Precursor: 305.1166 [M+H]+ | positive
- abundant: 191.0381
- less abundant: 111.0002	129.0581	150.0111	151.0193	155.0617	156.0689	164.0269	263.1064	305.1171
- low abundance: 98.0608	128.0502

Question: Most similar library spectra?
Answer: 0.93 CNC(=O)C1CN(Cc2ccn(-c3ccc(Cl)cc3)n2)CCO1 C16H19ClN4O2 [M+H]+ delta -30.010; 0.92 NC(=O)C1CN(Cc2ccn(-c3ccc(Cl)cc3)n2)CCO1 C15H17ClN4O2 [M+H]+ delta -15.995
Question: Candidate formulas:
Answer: C15H17ClN4O (+0.8 ppm), C9H18F2N2O7 (+3.7 ppm), C16H20N2S2 (+8.3 ppm); 53 CHNOPSFCl formulas within 10 ppm
Question: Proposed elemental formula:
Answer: C15H17ClN4O
Question: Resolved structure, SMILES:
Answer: O=C1CCN(Cc2ccn(-c3ccc(Cl)cc3)n2)CCN1
Question: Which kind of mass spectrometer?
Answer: Bruker timsTOF Pro 2
Question: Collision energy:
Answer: 20/40/60 eV combined
Question: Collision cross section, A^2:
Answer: 175.1
